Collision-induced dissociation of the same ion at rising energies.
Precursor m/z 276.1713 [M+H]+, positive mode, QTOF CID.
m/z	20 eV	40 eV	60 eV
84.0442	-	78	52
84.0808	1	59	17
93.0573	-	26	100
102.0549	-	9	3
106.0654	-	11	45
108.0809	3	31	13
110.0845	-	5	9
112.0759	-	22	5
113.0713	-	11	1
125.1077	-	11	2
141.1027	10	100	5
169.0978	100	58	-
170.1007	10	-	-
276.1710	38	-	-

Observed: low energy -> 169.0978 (C8H13N2O2+) base peak; high energy -> 93.0573 (C6H7N+) base peak.
Fragments: 169.0978 C8H13N2O2+; 141.1027 C7H13N2O+; 125.1077 C7H13N2+; 113.0713 C5H9N2O+; 112.0759 C6H10NO+; 108.0809 C7H10N+; 106.0654 C7H8N+; 93.0573 C6H7N+
Formula: C15H21N3O2
Name: (5S)-1,5-dimethyl-3-{2-[methyl(phenyl)amino]propyl}imidazolidine-2,4-dione
Smiles: CC1C(=O)N(CC(C)N(C)c2ccccc2)C(=O)N1C
